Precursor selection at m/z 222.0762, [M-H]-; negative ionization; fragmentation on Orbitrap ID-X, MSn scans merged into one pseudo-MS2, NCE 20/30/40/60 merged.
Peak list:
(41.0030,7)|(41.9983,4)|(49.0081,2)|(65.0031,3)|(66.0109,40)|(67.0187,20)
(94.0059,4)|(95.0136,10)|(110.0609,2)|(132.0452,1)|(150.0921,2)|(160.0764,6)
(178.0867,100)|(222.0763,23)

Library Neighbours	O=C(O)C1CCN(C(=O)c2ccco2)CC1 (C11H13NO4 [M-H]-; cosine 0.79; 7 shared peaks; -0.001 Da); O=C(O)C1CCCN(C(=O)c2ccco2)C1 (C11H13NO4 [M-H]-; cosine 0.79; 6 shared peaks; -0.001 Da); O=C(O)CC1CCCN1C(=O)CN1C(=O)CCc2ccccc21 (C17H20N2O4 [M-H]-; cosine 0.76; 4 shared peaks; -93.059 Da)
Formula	C11H13NO4
Fragments	178.0867 C10H12NO2-, 95.0136 C5H3O2-, 67.0187 C4H3O-, 66.0109 C4H2O-, 41.0030 C2HO-
Smiles	O=C(O)C1CCCCN1C(=O)c1ccco1
Name	1-(furan-2-carbonyl)piperidine-2-carboxylic acid
